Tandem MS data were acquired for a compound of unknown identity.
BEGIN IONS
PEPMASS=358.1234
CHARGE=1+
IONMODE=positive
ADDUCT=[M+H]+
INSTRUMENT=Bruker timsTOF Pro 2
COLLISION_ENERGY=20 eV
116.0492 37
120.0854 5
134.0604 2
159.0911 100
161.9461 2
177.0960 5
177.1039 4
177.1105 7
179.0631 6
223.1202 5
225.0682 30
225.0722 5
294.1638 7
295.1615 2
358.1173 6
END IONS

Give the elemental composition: C18H19N3O3S
Structure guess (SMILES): Cc1ccccc1NC(=O)CN(C)S(=O)(=O)Cc1ccc(C#N)cc1
Proposed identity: 2-[N-methyl(4-cyanophenyl)methanesulfonamido]-N-(2-methylphenyl)acetamide
